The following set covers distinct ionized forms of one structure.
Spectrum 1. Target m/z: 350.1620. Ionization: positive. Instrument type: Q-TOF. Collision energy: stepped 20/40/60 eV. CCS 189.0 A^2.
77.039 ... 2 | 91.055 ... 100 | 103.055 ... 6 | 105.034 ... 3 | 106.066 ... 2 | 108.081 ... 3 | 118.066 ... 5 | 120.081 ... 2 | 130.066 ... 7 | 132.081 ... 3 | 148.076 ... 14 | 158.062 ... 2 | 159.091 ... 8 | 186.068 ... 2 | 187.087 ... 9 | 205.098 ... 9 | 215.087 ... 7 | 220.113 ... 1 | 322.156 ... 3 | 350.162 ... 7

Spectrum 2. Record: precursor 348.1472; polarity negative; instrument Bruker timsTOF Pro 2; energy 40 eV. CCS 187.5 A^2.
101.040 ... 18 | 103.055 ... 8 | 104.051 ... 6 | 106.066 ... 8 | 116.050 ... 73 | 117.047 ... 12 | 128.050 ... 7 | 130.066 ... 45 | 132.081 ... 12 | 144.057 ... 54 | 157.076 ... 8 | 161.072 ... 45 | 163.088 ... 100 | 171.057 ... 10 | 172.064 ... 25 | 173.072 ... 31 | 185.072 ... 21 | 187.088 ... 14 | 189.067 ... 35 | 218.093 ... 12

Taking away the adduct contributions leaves 349.1547 from 350.1620 as [M+H]+; 349.1545 from 348.1472 as [M-H]-.
Formula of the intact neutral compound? C19H19N5O2
Assign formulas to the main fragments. from the [M-H]- precursor, 163.088 C9H11N2O-, 161.072 C9H9N2O-, 144.057 C8H6N3-, 130.066 C9H8N-, 116.050 C8H6N-
Structure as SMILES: O=C(CNC(=O)Cn1cc(-c2ccccc2)nn1)NCc1ccccc1
